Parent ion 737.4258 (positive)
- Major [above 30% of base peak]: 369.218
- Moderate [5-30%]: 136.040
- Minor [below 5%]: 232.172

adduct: [2M+H]+
formula: C22H28N2O3
smiles: CCOc1ccc(CCC2CCN(C(=O)c3ccc(=O)n(C)c3)CC2)cc1
instrument: Bruker timsTOF Pro 2
collision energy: 20/40/60 eV combined
ccs: 289.7
